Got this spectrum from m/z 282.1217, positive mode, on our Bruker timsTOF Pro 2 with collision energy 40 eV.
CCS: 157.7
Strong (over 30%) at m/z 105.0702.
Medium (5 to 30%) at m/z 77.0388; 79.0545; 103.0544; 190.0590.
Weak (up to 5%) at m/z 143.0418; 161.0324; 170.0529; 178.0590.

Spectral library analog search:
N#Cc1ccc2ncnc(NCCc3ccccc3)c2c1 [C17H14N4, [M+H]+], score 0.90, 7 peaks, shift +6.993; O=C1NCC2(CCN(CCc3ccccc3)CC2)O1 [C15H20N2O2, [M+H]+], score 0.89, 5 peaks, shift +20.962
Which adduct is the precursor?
[M+H]+
Which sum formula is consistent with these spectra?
C14H14F3N3
Main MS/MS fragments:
190.0590 C7H7F3N3+, 105.0702 C8H9+, 77.0388 C6H5+
Please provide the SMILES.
Cc1cc(C(F)(F)F)nc(NCc2ccccc2C)n1
